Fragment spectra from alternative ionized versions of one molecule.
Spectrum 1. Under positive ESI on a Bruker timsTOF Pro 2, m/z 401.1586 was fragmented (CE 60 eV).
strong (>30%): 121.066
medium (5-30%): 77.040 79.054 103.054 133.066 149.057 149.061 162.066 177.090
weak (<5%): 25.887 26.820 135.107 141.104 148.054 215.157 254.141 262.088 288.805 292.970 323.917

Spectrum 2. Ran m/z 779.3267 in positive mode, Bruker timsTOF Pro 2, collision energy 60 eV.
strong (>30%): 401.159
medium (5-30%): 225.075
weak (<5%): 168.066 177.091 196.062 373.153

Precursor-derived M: 378.1694 from 401.1586 as [M+Na]+; 378.1687 from 779.3267 as [2M+Na]+.
FORMULA: C21H22N4O3
FRAGMENTS: from the [M+Na]+ precursor, 149.061 C9H9O2+, 133.066 C9H9O+, 121.066 C8H9O+, 103.054 C8H7+, 79.054 C6H7+
SMILES: CCOc1ccc2c(c1)C(NC(=O)c1cn(-c3ccc(C)cc3)nn1)CCO2
